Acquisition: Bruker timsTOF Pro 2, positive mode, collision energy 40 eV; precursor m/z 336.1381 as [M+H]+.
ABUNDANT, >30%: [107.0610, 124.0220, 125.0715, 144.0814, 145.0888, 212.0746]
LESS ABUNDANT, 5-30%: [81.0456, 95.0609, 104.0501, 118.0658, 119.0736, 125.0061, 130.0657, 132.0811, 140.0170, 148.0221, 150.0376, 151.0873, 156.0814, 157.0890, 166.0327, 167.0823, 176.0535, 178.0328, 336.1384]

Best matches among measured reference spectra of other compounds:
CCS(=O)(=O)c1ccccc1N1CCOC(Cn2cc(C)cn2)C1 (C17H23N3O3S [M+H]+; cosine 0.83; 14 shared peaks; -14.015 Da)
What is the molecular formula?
C16H21N3O3S
Identify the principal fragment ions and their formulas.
212.0746 C10H14NO2S+, 157.0890 C11H11N+, 145.0888 C10H11N+, 144.0814 C10H10N+, 125.0715 C6H9N2O+, 124.0220 C6H6NS+, 119.0736 C8H9N+, 107.0610 C6H7N2+
Record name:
4-[2-(ethanesulfonyl)phenyl]-2-[(1H-pyrazol-1-yl)methyl]morpholine
Please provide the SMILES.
CCS(=O)(=O)c1ccccc1N1CCOC(Cn2cccn2)C1
